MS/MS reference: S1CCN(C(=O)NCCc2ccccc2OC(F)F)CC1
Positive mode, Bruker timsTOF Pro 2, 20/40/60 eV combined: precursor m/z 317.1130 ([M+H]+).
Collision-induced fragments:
HIGH, >30%: [104.0532 [C4H10NS+]]
MID, 5-30%: [76.0217 [C2H6NS+]	130.0327	148.0764	106.0490]
LOW, <5%: [103.0544 [C8H7+]	87.0263 [C4H7S+]	128.0500 [C9H6N+]	70.0288 [C3H4NO+]	120.0811 [C8H10N+]	317.1128 [C14H19F2N2O2S+]	77.0385 [C6H5+]	131.0494 [C9H7O+]]
